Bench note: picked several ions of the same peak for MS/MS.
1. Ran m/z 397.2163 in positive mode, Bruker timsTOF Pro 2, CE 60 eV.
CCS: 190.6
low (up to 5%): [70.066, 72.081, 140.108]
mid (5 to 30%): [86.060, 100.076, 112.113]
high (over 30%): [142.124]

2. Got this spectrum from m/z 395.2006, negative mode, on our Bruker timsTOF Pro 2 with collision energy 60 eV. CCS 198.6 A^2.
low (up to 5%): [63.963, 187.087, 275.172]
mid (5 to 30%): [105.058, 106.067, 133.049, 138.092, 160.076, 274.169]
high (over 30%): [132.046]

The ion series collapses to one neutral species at 396.2090 from 397.2163 as [M+H]+, 396.2079 from 395.2006 as [M-H]-.
FORMULA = C20H32N2O4S
FRAGMENTS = from the [M+H]+ precursor, 142.124 C8H16NO+; 112.113 C7H14N+; 100.076 C5H10NO+; 86.060 C4H8NO+; 70.066 C4H8N+
SMILES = CCCCN1CCOCC1C(=O)Nc1cccc(CS(=O)(=O)C(C)(C)C)c1
